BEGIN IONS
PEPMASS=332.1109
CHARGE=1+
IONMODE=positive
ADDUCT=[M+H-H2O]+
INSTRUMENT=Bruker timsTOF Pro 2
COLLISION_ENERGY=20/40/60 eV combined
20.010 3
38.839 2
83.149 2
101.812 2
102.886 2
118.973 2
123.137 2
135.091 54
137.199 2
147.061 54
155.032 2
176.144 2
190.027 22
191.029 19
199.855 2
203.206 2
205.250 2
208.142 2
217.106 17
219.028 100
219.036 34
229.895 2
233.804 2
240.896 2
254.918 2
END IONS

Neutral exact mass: 349.1148. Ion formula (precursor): C18H19FNO2S+. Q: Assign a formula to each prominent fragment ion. 219.036 C11H9NO2S+; 219.028 C12H8FOS+. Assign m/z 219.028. C12H8FOS+. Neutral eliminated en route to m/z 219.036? C7H10F. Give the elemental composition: C18H20FNO3S. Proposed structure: Cc1sc(C(=O)NCC2(O)CCOCC2)cc1-c1ccc(F)cc1. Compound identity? 4-(4-fluorophenyl)-N-[(4-hydroxyoxan-4-yl)methyl]-5-methylthiophene-2-carboxamide.
